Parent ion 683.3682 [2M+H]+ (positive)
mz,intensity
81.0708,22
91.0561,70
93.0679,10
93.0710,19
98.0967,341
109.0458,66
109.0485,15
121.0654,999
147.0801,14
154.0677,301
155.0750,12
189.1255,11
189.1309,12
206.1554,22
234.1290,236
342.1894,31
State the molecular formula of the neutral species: C21H24FNO2. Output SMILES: C1CCCC1(CNC(=O)Cc1ccc(F)cc1)c1ccccc1OC. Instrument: Bruker timsTOF Pro 2. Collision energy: 60 eV. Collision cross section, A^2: 265.1.
